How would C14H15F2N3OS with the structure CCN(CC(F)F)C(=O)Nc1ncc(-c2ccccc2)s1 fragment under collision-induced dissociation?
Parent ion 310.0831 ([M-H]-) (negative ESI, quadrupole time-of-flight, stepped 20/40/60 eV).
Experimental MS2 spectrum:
[290.077, 100%](C14H13FN3OS-) [133.012, 40%] [270.072, 28%](C14H12N3OS-) [199.034, 26%] [201.013, 17%](C10H5N2OS-) [310.084, 9%](C14H14F2N3OS-) [175.033, 7%](C9H7N2S-)
Ion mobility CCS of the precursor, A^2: 172.3
